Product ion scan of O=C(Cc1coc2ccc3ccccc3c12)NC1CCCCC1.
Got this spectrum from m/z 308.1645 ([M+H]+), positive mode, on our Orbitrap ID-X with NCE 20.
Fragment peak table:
{83.085, 5} <C6H11+>
{91.054, 4}
{100.112, 5} <C6H14N+>
{119.049, 100}
{181.065, 6} <C13H9O+>
{183.081, 31} <C13H11O+>
{209.060, 12} <C14H9O2+>
{226.087, 24} <C14H12NO2+>
{308.166, 60} <C20H22NO2+>
